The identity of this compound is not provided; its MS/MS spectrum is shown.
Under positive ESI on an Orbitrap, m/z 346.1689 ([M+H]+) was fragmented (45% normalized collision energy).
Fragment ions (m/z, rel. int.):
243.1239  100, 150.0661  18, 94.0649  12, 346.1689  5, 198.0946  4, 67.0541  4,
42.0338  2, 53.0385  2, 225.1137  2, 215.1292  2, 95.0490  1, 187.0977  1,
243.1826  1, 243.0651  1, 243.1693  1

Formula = C17H23N5OS
Smiles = Cn1c(N2CCCC(C(=O)N3CCSCC3)C2)nc2cccnc21
Name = 4-(1-{3-methyl-3H-imidazo[4,5-b]pyridin-2-yl}piperidine-3-carbonyl)thiomorpholine
